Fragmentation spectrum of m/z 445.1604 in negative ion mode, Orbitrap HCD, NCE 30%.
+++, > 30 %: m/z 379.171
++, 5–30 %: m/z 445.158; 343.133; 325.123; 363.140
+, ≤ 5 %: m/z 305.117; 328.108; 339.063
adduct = [M+Cl]-
neutral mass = 410.1905
formula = C22H28F2O5
fragments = 379.171 C21H25F2O4-; 363.140 C20H21F2O4-
class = Hydroxysteroids
groups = ketone, alcohol, steroid-type tetracycle
smiles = CC1CC2C3CC(F)C4=CC(=O)C=CC4(C)C3(F)C(O)CC2(C)C1(O)C(=O)CO
